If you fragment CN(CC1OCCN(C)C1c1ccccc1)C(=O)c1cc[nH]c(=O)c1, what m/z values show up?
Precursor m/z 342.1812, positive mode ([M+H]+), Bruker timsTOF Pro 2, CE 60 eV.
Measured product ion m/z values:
- Strong [> 30 %]: 94.0294 122.0243
- Medium [5–30 %]: 66.0353 91.0547 115.0549 117.0703 144.0812
- Weak [≤ 5 %]: 67.0195 80.0508 108.0455 130.0652 158.0961
